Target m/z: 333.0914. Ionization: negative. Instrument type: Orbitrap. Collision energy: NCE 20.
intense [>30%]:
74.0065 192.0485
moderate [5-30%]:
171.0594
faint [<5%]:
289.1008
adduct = [M-H]-
candidate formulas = C16H18N2O4S (-0.2 ppm), C14H20F2N2OS2 (+0.5 ppm), C10H19N6O3PS (+2.9 ppm), C12H25F2O2PS2 (-4.5 ppm), C19H17F3S (-4.9 ppm); 45 CHNOPSFCl formulas within 5 ppm
formula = C16H18N2O4S
fragments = 192.0485 C10H10NOS-; 171.0594 C7H11N2OS-; 74.0065 C2H4NS-
rdbe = 9
class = Amino acids, peptides, and analogues
groups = carboxylic acid; amide; lactam; thioether; benzene ring
smiles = CC1(C)SC2C(NC(=O)Cc3ccccc3)C(=O)N2C1C(=O)O
name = penicillin g
main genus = Penicillium
